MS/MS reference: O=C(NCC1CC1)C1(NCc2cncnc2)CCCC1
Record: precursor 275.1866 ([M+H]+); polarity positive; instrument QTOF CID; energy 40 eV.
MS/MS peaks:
# above 30% of base peak
93.045 [C5H5N2+], 176.119 [C10H14N3+]
# 5-30%
66.034 [C4H4N+], 83.060, 121.076 [C7H9N2+], 132.080 [C9H10N+], 149.107 [C9H13N2+]
# below 5%
83.073 [C5H9N+], 95.049 [C6H7O+], 95.060 [C5H7N2+], 159.091 [C10H11N2+]
Ion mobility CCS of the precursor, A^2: 171.2
